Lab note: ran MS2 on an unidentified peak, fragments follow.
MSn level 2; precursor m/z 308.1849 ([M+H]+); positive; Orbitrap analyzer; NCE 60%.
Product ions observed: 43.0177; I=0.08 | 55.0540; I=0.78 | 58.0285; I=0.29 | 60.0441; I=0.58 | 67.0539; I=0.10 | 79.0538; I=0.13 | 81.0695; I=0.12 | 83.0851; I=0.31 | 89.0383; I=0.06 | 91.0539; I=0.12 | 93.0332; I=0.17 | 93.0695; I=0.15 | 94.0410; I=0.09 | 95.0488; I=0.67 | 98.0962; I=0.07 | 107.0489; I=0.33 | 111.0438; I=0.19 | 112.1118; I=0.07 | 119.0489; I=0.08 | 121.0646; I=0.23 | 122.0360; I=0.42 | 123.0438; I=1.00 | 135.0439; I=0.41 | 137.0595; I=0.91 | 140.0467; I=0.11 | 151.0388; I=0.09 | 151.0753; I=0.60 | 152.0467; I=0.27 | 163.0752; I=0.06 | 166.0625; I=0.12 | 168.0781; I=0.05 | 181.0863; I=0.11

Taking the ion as [M+H]+, the neutral mass is 308.1849 - 1.0073 = 307.1776 Da.
5 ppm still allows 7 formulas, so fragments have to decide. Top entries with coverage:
C11H26N5O3P +1.0 ppm, 49%
C15H27F2NOS -1.7 ppm, 46%
C17H25NO4 -2.4 ppm, 99%
C10H22FN7O3 +2.6 ppm, 52%
C10H25N7O2S -4.6 ppm, 44%
Looks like C17H25NO4 is the answer: fragments fit, -2.4 ppm, RDBE 6.
MS2 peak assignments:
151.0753 C9H11O2+, loss of C8H15NO2
137.0595 C8H9O2+, loss of C9H17NO2
123.0438 C7H7O2+, loss of C10H19NO2
95.0488 C6H7O+, loss of C11H19NO3
55.0540 C4H7+, loss of C13H19NO4
Note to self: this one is CCOc1cc(CO)ccc1OCC(=O)NC1CCCCC1, C17H25NO4.
